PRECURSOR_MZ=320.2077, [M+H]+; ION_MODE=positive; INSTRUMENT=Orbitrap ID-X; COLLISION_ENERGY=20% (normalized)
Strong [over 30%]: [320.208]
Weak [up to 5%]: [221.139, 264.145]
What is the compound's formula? C16H25N5O2. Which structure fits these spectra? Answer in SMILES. CC(C)CN1CCn2c1nc1c2c(=O)n(CC(C)C)c(=O)n1C.
